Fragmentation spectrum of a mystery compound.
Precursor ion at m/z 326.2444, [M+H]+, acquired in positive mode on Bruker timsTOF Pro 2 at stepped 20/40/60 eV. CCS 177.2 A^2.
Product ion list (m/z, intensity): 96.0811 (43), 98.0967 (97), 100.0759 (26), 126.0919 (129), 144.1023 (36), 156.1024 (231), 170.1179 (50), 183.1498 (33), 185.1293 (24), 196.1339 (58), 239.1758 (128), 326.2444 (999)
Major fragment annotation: 239.1758 C13H23N2O2+, 196.1339 C11H18NO2+, 156.1024 C8H14NO2+, 126.0919 C7H12NO+, 98.0967 C6H12N+
What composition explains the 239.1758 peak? C13H23N2O2+
Predicted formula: C17H31N3O3
Number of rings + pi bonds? 4
Which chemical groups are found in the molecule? amide; secondary amine; tertiary amine; piperidine; morpholine
Resolved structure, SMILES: CNCC1CCCN(C(=O)C2CCC(CN3CCOCC3)O2)C1
What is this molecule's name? rac-methyl({1-[(2R,5S)-5-[(morpholin-4-yl)methyl]oxolane-2-carbonyl]piperidin-3-yl}methyl)amine
